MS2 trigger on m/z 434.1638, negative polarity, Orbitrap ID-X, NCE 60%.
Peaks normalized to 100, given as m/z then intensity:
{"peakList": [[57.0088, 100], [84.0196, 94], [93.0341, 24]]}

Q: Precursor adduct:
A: [M-H]-
Q: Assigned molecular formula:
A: C23H22FN5O3
Q: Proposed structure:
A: Nc1nonc1C(=O)NCCNCc1c(OCc2ccccc2F)ccc2ccccc12
